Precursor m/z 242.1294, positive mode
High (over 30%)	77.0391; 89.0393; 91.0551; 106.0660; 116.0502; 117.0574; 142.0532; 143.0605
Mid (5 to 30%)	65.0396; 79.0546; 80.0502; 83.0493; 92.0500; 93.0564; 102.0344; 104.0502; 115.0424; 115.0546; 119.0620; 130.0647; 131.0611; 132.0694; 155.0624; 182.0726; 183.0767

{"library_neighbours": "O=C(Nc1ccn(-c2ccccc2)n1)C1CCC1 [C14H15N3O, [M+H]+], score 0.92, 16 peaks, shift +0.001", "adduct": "[M+H]+", "formula": "C14H15N3O", "diagnostic_ions": "77.0391 = phenyl", "groups": "amide, benzene ring, pyrazole", "name": "2-methyl-N-(1-phenyl-1H-pyrazol-3-yl)cyclopropane-1-carboxamide", "smiles": "CC1CC1C(=O)Nc1ccn(-c2ccccc2)n1", "instrument": "Bruker timsTOF Pro 2", "collision_energy": "60 eV", "ccs": "157.9"}
